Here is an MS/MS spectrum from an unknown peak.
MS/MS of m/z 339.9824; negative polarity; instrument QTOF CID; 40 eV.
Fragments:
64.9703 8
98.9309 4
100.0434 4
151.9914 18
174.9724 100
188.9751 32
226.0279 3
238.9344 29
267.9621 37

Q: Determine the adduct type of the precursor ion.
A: [M-H]-
Q: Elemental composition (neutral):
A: C11H13Cl2NO5S
Q: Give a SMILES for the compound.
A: O=S(=O)(c1ccc(OC)c(Cl)c1Cl)N(C)C(C)C(=O)O
